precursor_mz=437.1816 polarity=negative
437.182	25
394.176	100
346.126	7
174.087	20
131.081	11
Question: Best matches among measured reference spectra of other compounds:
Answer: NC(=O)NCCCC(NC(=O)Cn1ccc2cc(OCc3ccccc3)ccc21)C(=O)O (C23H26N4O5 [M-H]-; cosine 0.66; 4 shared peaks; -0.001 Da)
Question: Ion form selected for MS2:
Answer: [M-H]-
Question: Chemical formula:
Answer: C23H26N4O5
Question: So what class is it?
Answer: Organic acids and derivatives > Carboxylic acids and derivatives > Amino acids, peptides, and analogues
Question: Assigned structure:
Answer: NC(=O)NCCCC(NC(=O)Cn1ccc2ccc(OCc3ccccc3)cc21)C(=O)O
Question: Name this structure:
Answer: EiM08-12174
Question: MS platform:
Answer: Orbitrap ID-X
Question: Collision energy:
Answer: 20% (normalized)
